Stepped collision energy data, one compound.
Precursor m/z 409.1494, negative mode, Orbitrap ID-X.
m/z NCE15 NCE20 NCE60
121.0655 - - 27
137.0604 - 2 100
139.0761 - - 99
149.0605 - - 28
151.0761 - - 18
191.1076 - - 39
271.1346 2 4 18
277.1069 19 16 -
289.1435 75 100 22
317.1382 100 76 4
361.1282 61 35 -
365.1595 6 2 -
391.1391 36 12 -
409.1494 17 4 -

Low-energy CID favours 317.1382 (C18H21O5-), whereas high-energy CID favours 137.0604 (C8H9O2-).
Q: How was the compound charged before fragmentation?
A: [M-H]-
Q: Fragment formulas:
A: 391.1391 C20H23O8-, 361.1282 C19H21O7-, 317.1382 C18H21O5-, 289.1435 C17H21O4-, 277.1069 C15H17O5-, 271.1346 C17H19O3-, 191.1076 C12H15O2-, 151.0761 C9H11O2-
Q: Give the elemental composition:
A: C20H26O9
Q: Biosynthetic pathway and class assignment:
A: Terpenoids / Triterpenoids
Q: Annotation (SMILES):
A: CC1=CC(=O)C(O)C2(C)C1CC1OC(=O)C(O)C3(O)C(C)C(O)C4(O)OCC13C42
Q: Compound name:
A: 13,21-dihydroeurycomanone
Q: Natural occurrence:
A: Eurycoma longifolia, Eurycoma harmandiana
